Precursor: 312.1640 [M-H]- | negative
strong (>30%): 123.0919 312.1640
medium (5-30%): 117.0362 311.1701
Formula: C14H21F2N5O
Groups: amide; secondary amine; piperidine
Smiles: CC1(CCNC(=O)c2cnnn2C2CCNCC2)CC1(F)F
Name: N-[2-(2,2-difluoro-1-methylcyclopropyl)ethyl]-1-(piperidin-4-yl)-1H-1,2,3-triazole-5-carboxamide
Instrument: Bruker timsTOF Pro 2
Collision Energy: stepped 20/40/60 eV
Ccs: 184.8
